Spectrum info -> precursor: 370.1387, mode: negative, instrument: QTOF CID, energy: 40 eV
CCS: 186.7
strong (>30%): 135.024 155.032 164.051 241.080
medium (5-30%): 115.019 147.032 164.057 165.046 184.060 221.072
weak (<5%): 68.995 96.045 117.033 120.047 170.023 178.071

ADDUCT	[M-H]-
NEUTRAL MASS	371.1457
PRECURSOR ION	C17H19F3N3O3-
FRAGMENTS	241.080 C11H11F2N2O2-; 147.032 C8H5NO2-; 115.019 C8H3O-
FORMULA	C17H20F3N3O3
RDBE	8
GROUPS	urea, benzene ring, trifluoromethyl
SMILES	Cc1noc(C)c1CN(C)C(=O)NCc1cccc(OCC(F)(F)F)c1
